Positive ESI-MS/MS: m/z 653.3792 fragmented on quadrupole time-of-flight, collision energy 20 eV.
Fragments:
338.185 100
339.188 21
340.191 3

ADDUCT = [2M+Na]+
FORMULA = C18H25N3O2
